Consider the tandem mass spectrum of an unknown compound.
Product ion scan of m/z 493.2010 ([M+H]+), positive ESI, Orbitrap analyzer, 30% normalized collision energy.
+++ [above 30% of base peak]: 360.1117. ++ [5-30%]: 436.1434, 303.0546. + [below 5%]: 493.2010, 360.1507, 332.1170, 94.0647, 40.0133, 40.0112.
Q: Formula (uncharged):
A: C25H28N6O3S
Q: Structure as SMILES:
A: O=C(NC1CC1)C1CCCN(c2nc3ncn(CC(=O)N4CCc5ccccc5C4)c(=O)c3s2)C1
